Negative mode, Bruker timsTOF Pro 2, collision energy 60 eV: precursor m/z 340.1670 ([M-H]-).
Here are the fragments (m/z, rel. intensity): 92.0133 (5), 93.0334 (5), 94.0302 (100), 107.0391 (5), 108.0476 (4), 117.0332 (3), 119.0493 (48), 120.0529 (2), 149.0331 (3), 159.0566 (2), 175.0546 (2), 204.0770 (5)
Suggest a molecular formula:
C19H23N3O3
SMILES:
COc1ccccc1C(C)N1CCN(C(=O)c2cccc(=O)[nH]2)CC1
What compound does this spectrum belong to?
6-{4-[1-(2-methoxyphenyl)ethyl]piperazine-1-carbonyl}-1,2-dihydropyridin-2-one
